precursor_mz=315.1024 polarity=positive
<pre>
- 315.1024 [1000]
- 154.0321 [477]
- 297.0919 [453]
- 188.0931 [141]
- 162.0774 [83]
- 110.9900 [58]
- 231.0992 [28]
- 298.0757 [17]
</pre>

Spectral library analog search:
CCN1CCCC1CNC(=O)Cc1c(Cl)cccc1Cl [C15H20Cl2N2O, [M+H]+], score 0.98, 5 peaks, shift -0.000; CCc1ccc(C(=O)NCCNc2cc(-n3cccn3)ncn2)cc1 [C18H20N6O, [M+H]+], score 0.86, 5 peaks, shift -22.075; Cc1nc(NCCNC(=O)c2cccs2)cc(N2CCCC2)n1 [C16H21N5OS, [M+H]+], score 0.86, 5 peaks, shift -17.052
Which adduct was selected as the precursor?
[M+H]+
Possible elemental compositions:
C14H14N6OS (+0.5 ppm), C12H16FN4O3P (+2.3 ppm), C15H16F2O5 (-4.6 ppm); 32 CHNOPSFCl formulas within 5 ppm
Formula:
C14H14N6OS
Fragment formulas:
297.0919 C14H13N6S+; 188.0931 C9H10N5+; 162.0774 C7H8N5+; 154.0321 C7H8NOS+; 110.9900 C5H3OS+
Structure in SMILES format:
O=C(NCCNc1ccc(-n2cccn2)nn1)c1cccs1
MS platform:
Orbitrap ID-X
Energy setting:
20% (normalized)
